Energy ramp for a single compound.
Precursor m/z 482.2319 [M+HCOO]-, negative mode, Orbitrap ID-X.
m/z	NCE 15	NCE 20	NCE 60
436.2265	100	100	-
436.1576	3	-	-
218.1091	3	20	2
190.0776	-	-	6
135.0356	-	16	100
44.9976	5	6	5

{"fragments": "436.2265 C23H27FN7O-", "formula": "C23H28FN7O", "smiles": "CC(C)(C)c1ccc(NC(=O)N2CCN(Cc3nnnn3-c3ccc(F)cc3)CC2)cc1"}
